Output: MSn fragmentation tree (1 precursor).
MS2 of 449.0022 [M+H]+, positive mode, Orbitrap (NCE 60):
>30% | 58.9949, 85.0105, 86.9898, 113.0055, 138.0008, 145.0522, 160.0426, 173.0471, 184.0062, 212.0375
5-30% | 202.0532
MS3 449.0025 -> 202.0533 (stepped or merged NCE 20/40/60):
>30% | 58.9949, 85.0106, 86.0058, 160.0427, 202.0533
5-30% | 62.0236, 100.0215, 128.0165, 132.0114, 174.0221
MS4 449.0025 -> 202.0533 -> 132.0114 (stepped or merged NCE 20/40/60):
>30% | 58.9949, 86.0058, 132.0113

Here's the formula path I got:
C15H18IN2O4S+ -(C7H6INO)-> C8H12NO3S+ -(C4H6O)-> C4H6NO2S+
Neutral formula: C15H17IN2O4S. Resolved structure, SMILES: c1cc(I)ccc1N1C(=O)CC(SCC(N)C(=O)OCC)C1=O. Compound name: ethyl S-[1-(4-iodophenyl)-2,5-dioxopyrrolidin-3-yl]cysteinate.
